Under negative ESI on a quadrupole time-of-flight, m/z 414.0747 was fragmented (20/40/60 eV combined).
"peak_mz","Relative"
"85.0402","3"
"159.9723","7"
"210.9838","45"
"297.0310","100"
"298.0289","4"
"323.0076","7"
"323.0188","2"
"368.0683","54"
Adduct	[M+HCOO]-
Precursor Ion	C16H18Cl2N5O4-
Neutral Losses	CH2O2 (formic acid from the adduct) to 368.0683
Formula	C15H17Cl2N5O2
Groups	amide; urea; benzene ring; imidazole; aryl chloride
Name	1-(3,4-dichlorophenyl)-N-{2-[(ethylcarbamoyl)amino]ethyl}-1H-imidazole-4-carboxamide
Smiles	CCNC(=O)NCCNC(=O)c1cn(-c2ccc(Cl)c(Cl)c2)cn1
